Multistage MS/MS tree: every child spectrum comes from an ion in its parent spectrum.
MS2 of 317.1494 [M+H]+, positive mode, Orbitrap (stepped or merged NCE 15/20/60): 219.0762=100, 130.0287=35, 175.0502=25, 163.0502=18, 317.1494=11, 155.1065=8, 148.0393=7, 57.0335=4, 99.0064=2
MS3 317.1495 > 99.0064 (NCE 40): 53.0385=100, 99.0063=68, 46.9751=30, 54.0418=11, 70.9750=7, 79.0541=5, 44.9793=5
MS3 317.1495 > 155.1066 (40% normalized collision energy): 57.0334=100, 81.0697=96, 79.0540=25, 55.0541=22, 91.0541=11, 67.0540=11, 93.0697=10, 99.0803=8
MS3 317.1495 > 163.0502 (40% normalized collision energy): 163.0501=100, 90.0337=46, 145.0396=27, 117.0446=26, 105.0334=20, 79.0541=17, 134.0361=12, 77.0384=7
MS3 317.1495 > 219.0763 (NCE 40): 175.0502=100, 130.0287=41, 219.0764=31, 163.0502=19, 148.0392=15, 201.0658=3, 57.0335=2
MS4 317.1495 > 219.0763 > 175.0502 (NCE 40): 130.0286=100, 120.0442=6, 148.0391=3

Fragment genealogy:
C17H21N2O4+ -(C8H6N2O2)-> C9H15O2+
C17H21N2O4+ -(C9H14O2)-> C8H7N2O2+
C17H21N2O4+ -(C6H10O)-> C11H11N2O3+ -(C2H4O)-> C9H7N2O2+
Formula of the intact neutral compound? C17H20N2O4
Predicted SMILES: O=c1[nH]n(CC2COC3(CCCCC3)O2)c(=O)c2ccccc12
